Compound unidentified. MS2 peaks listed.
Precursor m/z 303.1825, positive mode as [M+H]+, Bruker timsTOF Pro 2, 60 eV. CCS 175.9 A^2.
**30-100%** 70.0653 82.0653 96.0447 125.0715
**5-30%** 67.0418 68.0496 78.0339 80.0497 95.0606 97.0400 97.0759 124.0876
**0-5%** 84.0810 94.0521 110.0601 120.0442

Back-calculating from [M+H]+, 303.1825 - 1.0073 yields a neutral mass of 302.1752 Da.
Of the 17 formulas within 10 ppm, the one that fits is C16H22N4O2 (+3.1 ppm, RDBE 8).
Formulas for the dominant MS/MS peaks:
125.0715 C6H9N2O+, loss of C10H14N2O
96.0447 C5H6NO+, loss of C11H17N3O
82.0653 C5H8N+, loss of C11H15N3O2
80.0497 C5H6N+, loss of C11H17N3O2
78.0339 C5H4N+, loss of C11H19N3O2
70.0653 C4H8N+, loss of C12H15N3O2; pyrrolinium (proline/pyrrolidine immonium)
68.0496 C4H6N+, loss of C12H17N3O2
This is 4-[(1-{[3-(2-methylpropyl)-1,2,4-oxadiazol-5-yl]methyl}pyrrolidin-3-yl)oxy]pyridine (C16H22N4O2): CC(C)Cc1noc(CN2CCC(Oc3ccncc3)C2)n1
